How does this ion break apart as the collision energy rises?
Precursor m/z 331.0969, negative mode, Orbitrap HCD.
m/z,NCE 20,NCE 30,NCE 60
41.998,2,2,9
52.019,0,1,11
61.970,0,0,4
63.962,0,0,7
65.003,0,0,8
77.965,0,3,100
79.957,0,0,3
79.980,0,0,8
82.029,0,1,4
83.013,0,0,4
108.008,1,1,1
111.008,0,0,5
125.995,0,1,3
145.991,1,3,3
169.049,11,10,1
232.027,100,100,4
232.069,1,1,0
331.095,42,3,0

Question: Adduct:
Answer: [M-H]-
Question: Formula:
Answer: C13H20N2O6S
Question: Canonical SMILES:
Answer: CCCCNC(=O)NS(=O)(=O)c1ccc(C(=O)OC(C)C)o1
Question: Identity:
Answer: isopropyl 5-({[(butylamino)carbonyl]amino}sulfonyl)-2-furoate
